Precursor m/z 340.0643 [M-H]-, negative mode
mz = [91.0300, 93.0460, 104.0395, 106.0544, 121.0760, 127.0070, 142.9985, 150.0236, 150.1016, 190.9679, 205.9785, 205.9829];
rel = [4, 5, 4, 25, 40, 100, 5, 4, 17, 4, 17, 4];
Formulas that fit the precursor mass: C13H16ClN5O2S (+0.7 ppm), C20H17Cl2N (-6.5 ppm), C13H21ClFNO2S2 (+8.6 ppm), C10H17Cl2F4N3O (+9.1 ppm), C8H14Cl2FN9O (+9.8 ppm); 94 CHNOPSFCl formulas within 10 ppm. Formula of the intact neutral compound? C13H16ClN5O2S. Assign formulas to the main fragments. 127.0070 C5H4ClN2-, 121.0760 C7H9N2-, 106.0544 C6H6N2-. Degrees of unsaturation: 8. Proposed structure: Nc1ncc(Cl)cc1S(=O)(=O)N1CCC(c2ncc[nH]2)CC1. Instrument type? Bruker timsTOF Pro 2. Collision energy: 60 eV. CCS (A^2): 182.4.
